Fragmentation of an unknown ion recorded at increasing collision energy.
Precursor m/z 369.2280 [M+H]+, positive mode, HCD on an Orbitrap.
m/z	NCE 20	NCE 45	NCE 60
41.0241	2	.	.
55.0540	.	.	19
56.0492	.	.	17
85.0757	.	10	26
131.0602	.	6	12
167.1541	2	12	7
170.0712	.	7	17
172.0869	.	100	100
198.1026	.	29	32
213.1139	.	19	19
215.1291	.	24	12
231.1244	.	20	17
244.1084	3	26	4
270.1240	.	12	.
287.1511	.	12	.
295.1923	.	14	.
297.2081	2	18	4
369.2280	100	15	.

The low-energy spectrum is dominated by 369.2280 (C21H29N4O2+), the high-energy spectrum by 172.0869 (C10H10N3+).
FRAGMENTS	297.2081 C18H25N4+, 295.1923 C18H23N4+, 287.1511 C15H19N4O2+, 270.1240 C15H16N3O2+, 244.1084 C13H14N3O2+, 231.1244 C12H15N4O+, 215.1291 C12H15N4+, 213.1139 C12H13N4+
FORMULA	C21H28N4O2
SMILES	C1CCCCC1N1CCN(c2nc(C(=O)OCC)nc3ccccc23)CC1
